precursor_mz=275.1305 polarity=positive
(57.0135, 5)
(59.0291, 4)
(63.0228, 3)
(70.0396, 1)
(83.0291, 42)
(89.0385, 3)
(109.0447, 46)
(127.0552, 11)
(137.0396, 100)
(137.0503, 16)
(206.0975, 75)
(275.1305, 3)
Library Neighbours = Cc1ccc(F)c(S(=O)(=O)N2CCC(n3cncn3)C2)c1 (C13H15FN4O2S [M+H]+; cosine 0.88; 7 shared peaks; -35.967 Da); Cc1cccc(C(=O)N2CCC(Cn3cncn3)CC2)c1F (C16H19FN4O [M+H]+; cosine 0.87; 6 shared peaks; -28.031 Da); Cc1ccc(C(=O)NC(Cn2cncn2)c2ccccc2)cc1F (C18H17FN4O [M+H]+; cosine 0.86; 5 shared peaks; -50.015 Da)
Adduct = [M+H]+
Formula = C14H15FN4O
Fragments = 206.0975 C12H13FNO+; 137.0396 C8H6FO+; 109.0447 C7H6F+
Diagnostic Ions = 109.0447 = fluorobenzyl
Groups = amide; benzene ring; aryl fluoride
Smiles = N(C(=O)c1ccc(F)c(C)c1)C1CC(n2cncn2)C1
Instrument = Orbitrap ID-X, MSn scans merged into one pseudo-MS2
Collision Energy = stepped or merged NCE 15/20/40/60
